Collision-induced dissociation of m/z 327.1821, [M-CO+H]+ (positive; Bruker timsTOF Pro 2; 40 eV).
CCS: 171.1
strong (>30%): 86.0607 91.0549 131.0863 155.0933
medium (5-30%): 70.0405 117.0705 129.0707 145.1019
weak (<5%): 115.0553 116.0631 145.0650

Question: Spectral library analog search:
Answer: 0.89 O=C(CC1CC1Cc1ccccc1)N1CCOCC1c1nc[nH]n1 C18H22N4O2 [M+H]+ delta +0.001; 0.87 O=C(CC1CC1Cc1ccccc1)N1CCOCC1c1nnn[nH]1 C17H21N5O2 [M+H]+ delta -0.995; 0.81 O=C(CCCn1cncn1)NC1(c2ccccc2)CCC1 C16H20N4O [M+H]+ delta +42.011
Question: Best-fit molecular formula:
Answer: C19H22N4O3
Question: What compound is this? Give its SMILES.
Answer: Cc1cc2cc(C(=O)N(C)CC3OCCC3c3ncn[nH]3)oc2cc1C
